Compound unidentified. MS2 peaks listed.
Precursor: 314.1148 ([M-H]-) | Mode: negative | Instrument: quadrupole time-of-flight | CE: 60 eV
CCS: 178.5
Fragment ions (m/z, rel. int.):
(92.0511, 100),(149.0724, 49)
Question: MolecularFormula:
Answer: C16H17N3O4
Question: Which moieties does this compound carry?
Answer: amide, benzene ring, furan
Question: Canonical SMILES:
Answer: CNC(=O)c1cccc(NC(=O)CCNC(=O)c2ccco2)c1
Question: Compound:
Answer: 3-{3-[(furan-2-yl)formamido]propanamido}-N-methylbenzamide
